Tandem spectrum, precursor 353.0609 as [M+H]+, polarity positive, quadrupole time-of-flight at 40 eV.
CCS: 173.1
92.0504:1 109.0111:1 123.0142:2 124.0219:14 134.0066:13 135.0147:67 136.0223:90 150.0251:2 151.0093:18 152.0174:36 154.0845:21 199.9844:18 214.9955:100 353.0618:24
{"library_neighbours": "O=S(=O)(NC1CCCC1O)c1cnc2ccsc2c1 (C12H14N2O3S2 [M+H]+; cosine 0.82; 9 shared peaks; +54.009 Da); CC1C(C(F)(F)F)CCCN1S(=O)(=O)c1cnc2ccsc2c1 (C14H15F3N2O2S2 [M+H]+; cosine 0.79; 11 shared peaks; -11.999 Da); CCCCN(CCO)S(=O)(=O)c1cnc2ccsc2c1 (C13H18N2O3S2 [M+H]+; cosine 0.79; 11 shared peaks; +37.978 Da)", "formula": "C13H15F3N2O2S2", "fragments": "199.9844 C7H6NO2S2+; 154.0845 C6H11F3N+", "rdbe": "6", "smiles": "CCC(CNS(=O)(=O)c1cnc2ccsc2c1)CC(F)(F)F"}
